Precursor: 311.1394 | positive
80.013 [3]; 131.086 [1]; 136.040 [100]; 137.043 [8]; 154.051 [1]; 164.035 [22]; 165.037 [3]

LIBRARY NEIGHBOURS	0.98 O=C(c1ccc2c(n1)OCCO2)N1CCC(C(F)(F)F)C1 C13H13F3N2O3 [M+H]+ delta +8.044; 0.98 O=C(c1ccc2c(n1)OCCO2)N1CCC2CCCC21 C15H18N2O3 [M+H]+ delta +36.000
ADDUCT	[M+H]+
FORMULA	C18H18N2O3
FRAGMENTS	164.035 C8H6NO3+; 136.040 C7H6NO2+
GROUPS	amide; benzene ring; pyridine; pyrrolidine
SMILES	O=C(c1ccc2c(n1)OCCO2)N1CCC(c2ccccc2)C1
INSTRUMENT	Bruker timsTOF Pro 2
COLLISION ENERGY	40 eV
CCS	173.1
